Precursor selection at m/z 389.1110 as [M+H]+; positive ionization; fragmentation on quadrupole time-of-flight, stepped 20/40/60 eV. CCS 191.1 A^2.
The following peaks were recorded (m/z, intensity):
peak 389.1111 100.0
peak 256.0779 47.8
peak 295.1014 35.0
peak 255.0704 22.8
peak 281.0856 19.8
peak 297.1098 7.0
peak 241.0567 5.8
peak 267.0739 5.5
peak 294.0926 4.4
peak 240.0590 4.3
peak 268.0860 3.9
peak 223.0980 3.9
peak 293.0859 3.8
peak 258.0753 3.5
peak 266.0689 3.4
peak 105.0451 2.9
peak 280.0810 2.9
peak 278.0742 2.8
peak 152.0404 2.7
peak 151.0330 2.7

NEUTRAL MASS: 388.1028
PRECURSOR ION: C18H21N4O2S2+
FRAGMENTS: 295.1014 C16H15N4S+; 293.0859 C16H13N4S+; 281.0856 C15H13N4S+; 255.0704 C13H11N4S+; 240.0590 C13H10N3S+
FORMULA: C18H20N4O2S2
RDBE: 11
GROUPS: aniline nitrogen; pyridine; thiophene; pyrimidine
SMILES: CCS(=O)(=O)C1CN(c2nc(-c3cccnc3)nc3sc(C)c(C)c23)C1
